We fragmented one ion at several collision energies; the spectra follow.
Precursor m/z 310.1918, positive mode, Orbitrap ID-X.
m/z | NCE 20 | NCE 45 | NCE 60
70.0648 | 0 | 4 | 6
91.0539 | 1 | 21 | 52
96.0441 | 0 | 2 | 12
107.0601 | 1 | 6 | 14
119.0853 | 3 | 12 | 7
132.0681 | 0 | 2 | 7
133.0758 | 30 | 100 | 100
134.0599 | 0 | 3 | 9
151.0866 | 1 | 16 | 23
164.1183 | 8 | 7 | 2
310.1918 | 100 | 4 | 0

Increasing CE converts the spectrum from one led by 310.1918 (C19H24N3O+) to one led by 133.0758 (C8H9N2+).
Which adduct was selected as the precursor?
[M+H]+
Major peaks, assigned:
151.0866 C8H11N2O+; 133.0758 C8H9N2+; 119.0853 C9H11+; 107.0601 C6H7N2+; 96.0441 C5H6NO+; 91.0539 C7H7+
Elemental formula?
C19H23N3O
Any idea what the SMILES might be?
CCC(C(=O)N(C)C1CN(c2ccccn2)C1)c1ccccc1
